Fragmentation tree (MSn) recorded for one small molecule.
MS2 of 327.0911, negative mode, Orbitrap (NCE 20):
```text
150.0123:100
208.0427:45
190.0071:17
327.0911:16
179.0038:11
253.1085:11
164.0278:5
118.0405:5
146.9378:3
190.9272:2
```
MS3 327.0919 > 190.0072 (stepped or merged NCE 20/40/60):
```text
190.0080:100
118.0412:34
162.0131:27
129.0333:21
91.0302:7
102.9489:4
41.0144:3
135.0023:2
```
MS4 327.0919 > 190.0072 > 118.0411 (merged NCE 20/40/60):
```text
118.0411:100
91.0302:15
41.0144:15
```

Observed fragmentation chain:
C16H15N4O2S- -(C8H11NO)-> C8H4N3OS- -(C2OS)-> C6H4N3-
Q: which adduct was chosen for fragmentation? [M-H]-. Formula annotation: C16H16N4O2S. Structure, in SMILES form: c1(NC(=O)CSc2nnc3ccccn23)ccc(OCC)cc1.
